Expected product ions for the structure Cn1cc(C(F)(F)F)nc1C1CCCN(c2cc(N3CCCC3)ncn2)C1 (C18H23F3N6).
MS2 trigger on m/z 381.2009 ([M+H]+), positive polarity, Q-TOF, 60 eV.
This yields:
ABUNDANT: 217.0956 [C10H12F3N2+]; 177.1147 [C9H13N4+]; 321.1832 [C18H21N6+]; 231.1613 [C13H19N4+]; 197.0893 [C10H11F2N2+]. LESS ABUNDANT: 202.0719 [C9H9F3N2+]; 203.1301 [C11H15N4+]; 203.0793 [C9H10F3N2+]; 201.0639 [C9H8F3N2+]; 163.0484 [C6H6F3N2+]; 191.1299 [C10H15N4+]; 183.0741 [C9H9F2N2+]; 135.0716; 121.0766 [C7H9N2+]; 149.0953; 189.1139 [C10H13N4+]; 279.1364; 175.0989 [C9H11N4+]; 161.0837 [C8H9N4+]; 177.0641 [C7H8F3N2+].
Ion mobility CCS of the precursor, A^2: 180.8
